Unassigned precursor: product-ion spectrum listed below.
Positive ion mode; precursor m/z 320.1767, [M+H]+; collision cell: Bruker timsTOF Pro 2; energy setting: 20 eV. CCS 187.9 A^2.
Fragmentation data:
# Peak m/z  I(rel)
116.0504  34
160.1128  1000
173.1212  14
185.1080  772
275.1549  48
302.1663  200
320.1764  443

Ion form [M+H]+; neutral M computed as 320.1767 - 1.0073 = 319.1694.
Tolerance 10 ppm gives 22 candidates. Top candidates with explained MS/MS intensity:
C17H22FN3O2 -0.6 ppm, 100%
C8H24F2N7O2P -0.9 ppm, 98%
C20H21N3O +3.0 ppm, 100%
C10H19F2N9O +4.3 ppm, 98%
C13H18FN9 +7.8 ppm, 88%
Coverage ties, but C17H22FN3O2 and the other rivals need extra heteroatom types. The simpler C20H21N3O is right (+3.0 ppm; RDBE 12).
Fragment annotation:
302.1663 C20H20N3+, loss of water (H2O)
275.1549 C19H19N2+, loss of formamide (or NH3 + CO) (CH3NO)
185.1080 C12H13N2+, loss of C8H9NO
160.1128 C11H14N+, loss of C9H8N2O
116.0504 C8H6N+, loss of C12H16N2O
Putative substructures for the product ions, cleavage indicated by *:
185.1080 *CCCC(*)NCc1cccc(C#N)c1
116.0504 *Cc1cccc(C#N)c1
All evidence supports C20H21N3O with the connectivity Cc1ccc(N2CCCC(NCc3cccc(C#N)c3)C2=O)cc1.
Closely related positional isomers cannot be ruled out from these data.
